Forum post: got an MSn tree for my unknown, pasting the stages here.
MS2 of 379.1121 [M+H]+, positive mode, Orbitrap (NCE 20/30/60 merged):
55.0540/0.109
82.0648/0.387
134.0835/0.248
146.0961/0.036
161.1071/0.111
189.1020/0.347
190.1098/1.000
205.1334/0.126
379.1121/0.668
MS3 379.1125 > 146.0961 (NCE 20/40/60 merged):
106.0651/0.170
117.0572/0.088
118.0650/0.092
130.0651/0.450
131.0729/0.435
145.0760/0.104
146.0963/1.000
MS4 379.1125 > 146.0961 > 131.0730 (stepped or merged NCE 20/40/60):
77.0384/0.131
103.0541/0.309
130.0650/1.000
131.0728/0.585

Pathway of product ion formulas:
C18H20FN2O4S+ -(C8H8FNO4S)-> C10H12N+ -(CH3)-> C9H9N+
Proposed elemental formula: C18H19FN2O4S. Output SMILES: COc1ccc(F)cc1S(=O)(=O)Nc1ccc(N2CCCCC2=O)cc1.
